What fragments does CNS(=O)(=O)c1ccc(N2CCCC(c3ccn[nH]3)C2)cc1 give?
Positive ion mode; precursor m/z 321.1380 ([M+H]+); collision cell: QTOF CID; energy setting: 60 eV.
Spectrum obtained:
strong (>30%): 77.039 81.045 104.050 105.058 117.057 118.065 119.061 119.073 120.076 130.065 145.089 161.084 199.054
medium (5-30%): 80.050 91.055 95.061 120.045 132.081 133.089 144.081
CCS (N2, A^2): 178.1
